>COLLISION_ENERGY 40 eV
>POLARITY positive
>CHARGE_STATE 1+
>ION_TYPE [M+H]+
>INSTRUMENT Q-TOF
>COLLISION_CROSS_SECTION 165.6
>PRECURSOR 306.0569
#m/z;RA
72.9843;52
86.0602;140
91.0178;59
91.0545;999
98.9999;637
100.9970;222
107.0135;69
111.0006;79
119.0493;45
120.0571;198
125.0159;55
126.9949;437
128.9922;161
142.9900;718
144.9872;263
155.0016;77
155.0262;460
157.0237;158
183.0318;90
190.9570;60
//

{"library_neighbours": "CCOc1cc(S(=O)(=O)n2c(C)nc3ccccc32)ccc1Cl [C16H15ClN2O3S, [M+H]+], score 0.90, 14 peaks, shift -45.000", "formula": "C12H16ClNO4S", "fragments": "190.9570 C6H4ClO3S+; 155.0262 C8H8ClO+; 126.9949 C6H4ClO+; 111.0006 C6H4Cl+; 98.9999 C5H4Cl+; 91.0545 C7H7+; 91.0178 C6H3O+; 86.0602 C4H8NO+", "diagnostic_ions": "125.0159 = chlorobenzyl", "smiles": "CCOc1cc(S(=O)(=O)N2CCOCC2)ccc1Cl"}
